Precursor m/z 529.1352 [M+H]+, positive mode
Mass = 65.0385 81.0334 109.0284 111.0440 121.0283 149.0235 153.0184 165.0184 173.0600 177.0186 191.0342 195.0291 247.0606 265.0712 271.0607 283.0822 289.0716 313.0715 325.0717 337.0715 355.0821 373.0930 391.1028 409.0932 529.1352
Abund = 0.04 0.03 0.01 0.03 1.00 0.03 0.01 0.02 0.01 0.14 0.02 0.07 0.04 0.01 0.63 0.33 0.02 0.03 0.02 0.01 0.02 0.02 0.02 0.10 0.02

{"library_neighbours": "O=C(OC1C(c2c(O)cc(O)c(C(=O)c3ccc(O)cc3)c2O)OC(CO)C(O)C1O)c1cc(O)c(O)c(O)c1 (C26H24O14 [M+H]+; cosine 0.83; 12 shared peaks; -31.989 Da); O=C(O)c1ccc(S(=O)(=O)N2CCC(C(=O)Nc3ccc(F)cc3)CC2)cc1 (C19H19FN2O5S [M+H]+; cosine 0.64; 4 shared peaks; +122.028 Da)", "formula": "C26H24O12", "rdbe": "15", "class": "Organic oxygen compounds > Organooxygen compounds > Carbohydrates and carbohydrate conjugates", "groups": "ester, ketone, phenol, alcohol, benzene ring", "smiles": "O=C(OC1C(c2c(O)cc(O)c(C(=O)c3ccc(O)cc3)c2O)OC(CO)C(O)C1O)c1ccc(O)cc1", "instrument": "Orbitrap ID-X", "collision_energy": "stepped or merged NCE 15/20/60"}
